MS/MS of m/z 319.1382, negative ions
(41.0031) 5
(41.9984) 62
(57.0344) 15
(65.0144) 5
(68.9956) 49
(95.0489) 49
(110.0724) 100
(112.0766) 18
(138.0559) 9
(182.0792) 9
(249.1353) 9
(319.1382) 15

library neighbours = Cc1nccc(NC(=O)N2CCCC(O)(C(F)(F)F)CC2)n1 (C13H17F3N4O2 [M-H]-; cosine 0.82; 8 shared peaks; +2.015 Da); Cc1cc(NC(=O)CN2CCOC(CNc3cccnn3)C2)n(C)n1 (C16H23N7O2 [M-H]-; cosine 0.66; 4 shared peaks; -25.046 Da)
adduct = [M-H]-
neutral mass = 320.1460
formula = C13H19F3N4O2
name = N-(1,3-dimethyl-1H-pyrazol-5-yl)-4-hydroxy-4-(trifluoromethyl)azepane-1-carboxamide
smiles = Cc1cc(NC(=O)N2CCCC(O)(C(F)(F)F)CC2)n(C)n1
instrument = Orbitrap ID-X, MSn scans merged into one pseudo-MS2
collision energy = merged NCE 20/30/40/60
